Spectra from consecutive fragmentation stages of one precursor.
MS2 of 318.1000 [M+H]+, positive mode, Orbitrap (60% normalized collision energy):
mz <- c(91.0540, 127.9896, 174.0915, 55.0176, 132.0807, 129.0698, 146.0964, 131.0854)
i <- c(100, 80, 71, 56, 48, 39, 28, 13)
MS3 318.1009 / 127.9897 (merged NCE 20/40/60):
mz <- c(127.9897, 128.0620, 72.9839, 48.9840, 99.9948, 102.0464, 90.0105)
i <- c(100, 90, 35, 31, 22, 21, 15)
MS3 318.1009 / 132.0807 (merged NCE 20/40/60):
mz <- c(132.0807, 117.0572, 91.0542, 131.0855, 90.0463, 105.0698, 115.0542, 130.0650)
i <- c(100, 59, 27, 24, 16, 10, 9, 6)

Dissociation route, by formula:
C16H17ClN3O2+, minus C11H14N2O gives C5H3ClNO+
C16H17ClN3O2+, minus C7H7ClN2O2 gives C9H10N+
What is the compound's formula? C16H16ClN3O2. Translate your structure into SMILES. O=C1CCC(NC(=O)c2cc(Cl)c[nH]2)C(c2ccccc2)N1. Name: rac-4-chloro-N-[(2R,3S)-6-oxo-2-phenylpiperidin-3-yl]-1H-pyrrole-2-carboxamide.
